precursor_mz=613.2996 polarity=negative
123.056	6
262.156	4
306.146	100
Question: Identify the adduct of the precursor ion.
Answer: [2M-H]-
Question: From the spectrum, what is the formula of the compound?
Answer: C15H21N3O4
Question: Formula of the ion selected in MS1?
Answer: C30H41N6O8-
Question: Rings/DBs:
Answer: 7
Question: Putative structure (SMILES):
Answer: CCn1nc(C(=O)N2CCCCC2CCC(=O)O)ccc1=O
Question: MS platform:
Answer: Bruker timsTOF Pro 2
Question: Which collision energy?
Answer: stepped 20/40/60 eV
Question: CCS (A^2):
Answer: 239.3
